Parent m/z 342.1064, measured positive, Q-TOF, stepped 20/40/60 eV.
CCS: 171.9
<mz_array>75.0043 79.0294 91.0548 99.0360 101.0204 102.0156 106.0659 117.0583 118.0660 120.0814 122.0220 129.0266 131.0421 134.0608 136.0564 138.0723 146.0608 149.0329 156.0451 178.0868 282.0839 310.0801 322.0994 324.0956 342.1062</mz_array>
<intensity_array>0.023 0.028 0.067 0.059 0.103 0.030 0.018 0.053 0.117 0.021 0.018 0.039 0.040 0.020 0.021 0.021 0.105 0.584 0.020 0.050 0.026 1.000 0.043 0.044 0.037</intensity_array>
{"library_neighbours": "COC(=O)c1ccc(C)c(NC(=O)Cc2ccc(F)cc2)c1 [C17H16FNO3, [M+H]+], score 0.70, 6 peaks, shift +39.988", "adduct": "[M+H]+", "neutral_mass": "341.0987", "candidate_formulas": "C15H14F3N3O3 (+1.2 ppm), C11H16N7O4P (-3.0 ppm), C19H17FNO2P (+3.0 ppm), C10H15ClF3N7O (+3.7 ppm), C13H19F3NO4P (-3.7 ppm); 81 CHNOPSFCl formulas within 10 ppm", "formula": "C15H14F3N3O3", "fragments": "324.0956 C15H13F3N3O2+, 322.0994 C15H14F2N3O3+, 310.0801 C14H11F3N3O2+, 178.0868 C10H12NO2+, 149.0329 C5H4F3N2+, 91.0548 C7H7+", "groups": "ester; amide; methoxy; benzene ring; pyrazole; trifluoromethyl", "smiles": "COC(=O)c1ccc(C)c(NC(=O)Cn2ccc(C(F)(F)F)n2)c1"}
